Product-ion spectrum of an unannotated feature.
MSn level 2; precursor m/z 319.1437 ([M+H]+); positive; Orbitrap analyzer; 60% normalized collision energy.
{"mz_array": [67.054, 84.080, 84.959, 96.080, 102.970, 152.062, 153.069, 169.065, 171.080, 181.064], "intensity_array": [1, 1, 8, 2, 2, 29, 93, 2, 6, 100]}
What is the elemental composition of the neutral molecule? C20H18N2O2
Translate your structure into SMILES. O=C(Nc1onc2c1CCCC2)c1ccc(-c2ccccc2)cc1
